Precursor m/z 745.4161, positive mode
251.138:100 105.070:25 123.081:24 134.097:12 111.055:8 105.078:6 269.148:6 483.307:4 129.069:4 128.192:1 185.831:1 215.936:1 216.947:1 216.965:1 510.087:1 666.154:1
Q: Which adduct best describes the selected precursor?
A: [2M+H]+
Q: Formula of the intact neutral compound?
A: C21H28N2O4
Q: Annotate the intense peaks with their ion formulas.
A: 251.138 C13H19N2O3+; 123.081 C8H11O+; 105.070 C8H9+
Q: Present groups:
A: carboxylic acid; amide; lactam; benzene ring
Q: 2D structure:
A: CC(c1ccccc1)N1CC(C(=O)NC2CCCCCC2C(=O)O)CC1=O
Q: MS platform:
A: Bruker timsTOF Pro 2
Q: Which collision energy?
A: 60 eV
Q: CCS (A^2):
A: 278.2
